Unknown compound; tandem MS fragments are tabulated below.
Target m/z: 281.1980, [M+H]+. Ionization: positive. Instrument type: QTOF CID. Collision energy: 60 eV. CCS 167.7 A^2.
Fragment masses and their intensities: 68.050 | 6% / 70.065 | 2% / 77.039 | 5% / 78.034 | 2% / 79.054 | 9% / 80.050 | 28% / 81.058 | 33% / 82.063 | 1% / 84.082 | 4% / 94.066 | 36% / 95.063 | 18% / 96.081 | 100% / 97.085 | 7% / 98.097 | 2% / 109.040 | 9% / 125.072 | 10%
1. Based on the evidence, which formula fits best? C14H24N4O2
2. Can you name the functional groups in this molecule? amide; methoxy; tertiary amine; piperidine; pyrazole
3. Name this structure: 2-methoxy-N-methyl-2-(1-methyl-1H-pyrazol-4-yl)-N-(1-methylpiperidin-4-yl)acetamide
4. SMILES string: COC(C(=O)N(C)C1CCN(C)CC1)c1cnn(C)c1
